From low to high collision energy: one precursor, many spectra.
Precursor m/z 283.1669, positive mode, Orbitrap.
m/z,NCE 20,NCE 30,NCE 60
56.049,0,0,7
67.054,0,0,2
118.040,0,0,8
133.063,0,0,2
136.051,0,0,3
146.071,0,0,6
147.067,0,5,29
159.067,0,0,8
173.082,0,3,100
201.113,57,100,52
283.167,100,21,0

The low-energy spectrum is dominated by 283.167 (C15H19N6+), the high-energy spectrum by 173.082 (C9H9N4+).
Question: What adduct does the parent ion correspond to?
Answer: [M+H]+
Question: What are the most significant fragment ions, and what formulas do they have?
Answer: 201.113 C11H13N4+; 173.082 C9H9N4+; 147.067 C7H7N4+
Question: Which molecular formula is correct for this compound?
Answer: C15H18N6
Question: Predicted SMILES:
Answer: Cc1cnn(C2CCCN(c3ncnc4[nH]ccc34)C2)c1
